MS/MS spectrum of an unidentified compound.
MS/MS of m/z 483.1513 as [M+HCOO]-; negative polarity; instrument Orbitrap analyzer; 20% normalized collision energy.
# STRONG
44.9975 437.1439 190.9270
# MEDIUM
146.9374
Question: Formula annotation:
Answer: C23H23FN4O2S
Question: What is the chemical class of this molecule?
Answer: Benzoic acids and derivatives
Question: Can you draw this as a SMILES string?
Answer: CC(NC(=O)c1ccc(Oc2nccnc2N2CCSCC2)cc1)c1ccc(F)cc1
